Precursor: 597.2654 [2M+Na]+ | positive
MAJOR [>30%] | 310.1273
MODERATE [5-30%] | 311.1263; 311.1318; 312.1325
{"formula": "C14H17N5O2", "instrument": "Bruker timsTOF Pro 2", "collision_energy": "60 eV", "ccs": "242.7"}
